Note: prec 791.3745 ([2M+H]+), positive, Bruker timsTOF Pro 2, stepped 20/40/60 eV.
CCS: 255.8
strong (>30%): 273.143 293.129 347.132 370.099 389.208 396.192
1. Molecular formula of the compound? C22H25N3O4
2. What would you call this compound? 4-[3-(5-methylfuran-2-yl)morpholine-4-carbonyl]-2-(2-methylpropyl)-1,2-dihydrophthalazin-1-one
3. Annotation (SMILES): Cc1ccc(C2COCCN2C(=O)c2nn(CC(C)C)c(=O)c3ccccc23)o1
